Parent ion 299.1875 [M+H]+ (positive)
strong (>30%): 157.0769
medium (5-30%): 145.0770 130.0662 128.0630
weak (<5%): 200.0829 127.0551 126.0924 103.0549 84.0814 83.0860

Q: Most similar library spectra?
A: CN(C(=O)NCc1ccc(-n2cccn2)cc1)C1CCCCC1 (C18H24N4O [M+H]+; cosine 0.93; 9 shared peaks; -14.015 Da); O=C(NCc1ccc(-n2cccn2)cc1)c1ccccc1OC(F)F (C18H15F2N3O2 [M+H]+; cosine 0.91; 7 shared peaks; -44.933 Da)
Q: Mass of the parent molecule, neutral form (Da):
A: 298.1794
Q: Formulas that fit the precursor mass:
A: C14H23FN4O2 (-0.9 ppm), C17H22N4O (+2.9 ppm), C11H24F2N4O3 (-4.8 ppm), C14H26N4OS (-8.4 ppm); 16 CHNOPSFCl formulas within 10 ppm
Q: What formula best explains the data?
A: C17H22N4O
Q: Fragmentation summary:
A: 157.0769 C10H9N2+, 145.0770 C9H9N2+, 126.0924 C7H12NO+
Q: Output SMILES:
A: n1cccn1-c1ccc(CNC(=O)N2CCCC2(C)C)cc1
Q: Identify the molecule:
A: 2,2-dimethyl-N-{[4-(1H-pyrazol-1-yl)phenyl]methyl}pyrrolidine-1-carboxamide
Q: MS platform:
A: Bruker timsTOF Pro 2
Q: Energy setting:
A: 40 eV
Q: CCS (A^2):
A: 177.1
